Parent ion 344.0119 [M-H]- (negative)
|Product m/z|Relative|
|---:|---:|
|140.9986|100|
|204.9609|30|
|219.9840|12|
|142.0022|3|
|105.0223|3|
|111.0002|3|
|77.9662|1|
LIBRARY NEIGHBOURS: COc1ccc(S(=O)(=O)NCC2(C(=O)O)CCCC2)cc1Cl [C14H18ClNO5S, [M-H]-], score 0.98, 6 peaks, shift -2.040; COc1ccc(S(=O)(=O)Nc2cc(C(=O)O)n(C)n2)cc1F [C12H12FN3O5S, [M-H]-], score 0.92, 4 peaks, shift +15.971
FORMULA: C12H12ClN3O5S
PRECURSOR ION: C12H11ClN3O5S-
SMILES: N(c1cc(C(=O)O)n(C)n1)S(=O)(=O)c1ccc(OC)c(Cl)c1
NAME: 3-(3-chloro-4-methoxybenzenesulfonamido)-1-methyl-1H-pyrazole-5-carboxylic acid
INSTRUMENT: Bruker timsTOF Pro 2
COLLISION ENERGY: 60 eV
CCS: 170.2
